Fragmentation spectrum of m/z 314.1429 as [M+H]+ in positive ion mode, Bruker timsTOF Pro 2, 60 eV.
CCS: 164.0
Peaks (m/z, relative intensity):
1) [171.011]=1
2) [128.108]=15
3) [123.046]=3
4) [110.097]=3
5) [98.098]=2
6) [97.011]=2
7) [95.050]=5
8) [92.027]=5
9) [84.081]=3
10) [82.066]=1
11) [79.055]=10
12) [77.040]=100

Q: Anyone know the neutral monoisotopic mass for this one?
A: 313.1348
Q: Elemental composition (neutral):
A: C15H23NO4S
Q: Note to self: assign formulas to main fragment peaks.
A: 128.108 C7H14NO+, 95.050 C6H7O+, 92.027 C6H4O+, 84.081 C5H10N+, 79.055 C6H7+, 77.040 C6H5+
Q: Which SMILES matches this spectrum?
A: O=S(=O)(c1ccccc1OC)N1CCCOC(C(C)C)C1
Q: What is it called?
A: 4-(2-methoxybenzenesulfonyl)-2-(propan-2-yl)-1,4-oxazepane
